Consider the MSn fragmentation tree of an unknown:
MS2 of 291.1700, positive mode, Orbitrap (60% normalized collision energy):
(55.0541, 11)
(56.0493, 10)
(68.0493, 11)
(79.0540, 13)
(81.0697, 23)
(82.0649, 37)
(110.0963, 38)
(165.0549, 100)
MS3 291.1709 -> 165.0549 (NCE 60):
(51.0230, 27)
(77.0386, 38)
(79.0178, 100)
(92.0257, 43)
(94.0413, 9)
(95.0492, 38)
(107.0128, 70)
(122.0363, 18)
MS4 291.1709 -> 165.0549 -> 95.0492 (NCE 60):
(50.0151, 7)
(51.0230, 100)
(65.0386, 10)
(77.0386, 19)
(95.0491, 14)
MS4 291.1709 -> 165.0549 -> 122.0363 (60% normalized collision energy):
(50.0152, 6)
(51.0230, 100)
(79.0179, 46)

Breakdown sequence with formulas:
C16H23N2O3+ -(C7H14N2)-> C9H9O3+ -(C3H2O2)-> C6H7O+
C16H23N2O3+ -(C7H14N2)-> C9H9O3+ -(C2H3O)-> C7H6O2+
1. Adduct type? [M+H]+
2. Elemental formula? C16H22N2O3
3. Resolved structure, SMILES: COc1ccc(OC)c(C(=O)NC2CN3CCC2CC3)c1
